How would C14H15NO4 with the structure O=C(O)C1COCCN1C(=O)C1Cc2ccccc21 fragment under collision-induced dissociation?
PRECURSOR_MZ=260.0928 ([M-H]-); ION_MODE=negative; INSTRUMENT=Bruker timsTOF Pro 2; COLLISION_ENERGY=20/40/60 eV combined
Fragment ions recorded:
103.056;56.8
130.050;28.9
147.045;100.0
186.092;3.3
216.103;7.3
260.093;10.6
CCS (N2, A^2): 162.2
